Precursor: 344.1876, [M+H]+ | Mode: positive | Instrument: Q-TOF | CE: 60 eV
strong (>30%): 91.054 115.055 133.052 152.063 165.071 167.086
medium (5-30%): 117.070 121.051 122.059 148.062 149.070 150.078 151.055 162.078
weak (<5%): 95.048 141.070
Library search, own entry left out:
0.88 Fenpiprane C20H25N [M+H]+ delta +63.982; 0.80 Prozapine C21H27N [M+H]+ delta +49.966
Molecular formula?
C21H21N5
Which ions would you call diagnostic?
91.054 = benzyl/tropylium
Detected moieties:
benzene ring; pyrazole; pyrimidine
Name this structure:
N-(3,3-diphenylpropyl)-1-methyl-1H-pyrazolo[3,4-d]pyrimidin-4-amine
Please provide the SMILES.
Cn1ncc2c(NCCC(c3ccccc3)c3ccccc3)ncnc21
